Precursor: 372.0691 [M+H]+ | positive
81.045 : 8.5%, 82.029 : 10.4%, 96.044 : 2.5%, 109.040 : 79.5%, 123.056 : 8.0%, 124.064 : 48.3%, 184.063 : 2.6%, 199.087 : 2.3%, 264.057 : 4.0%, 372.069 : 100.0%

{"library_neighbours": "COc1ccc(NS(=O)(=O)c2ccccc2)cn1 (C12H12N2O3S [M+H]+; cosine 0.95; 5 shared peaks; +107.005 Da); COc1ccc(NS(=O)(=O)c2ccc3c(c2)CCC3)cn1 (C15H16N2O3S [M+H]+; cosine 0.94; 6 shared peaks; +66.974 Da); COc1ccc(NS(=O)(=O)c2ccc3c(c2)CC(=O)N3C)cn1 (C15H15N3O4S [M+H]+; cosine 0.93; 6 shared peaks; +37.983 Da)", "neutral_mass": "371.0610", "formula": "C14H17N3O5S2", "smiles": "COc1ccc(NS(=O)(=O)c2cccc(S(=O)(=O)N(C)C)c2)cn1", "instrument": "Bruker timsTOF Pro 2", "collision_energy": "20/40/60 eV combined", "ccs": "173.7"}
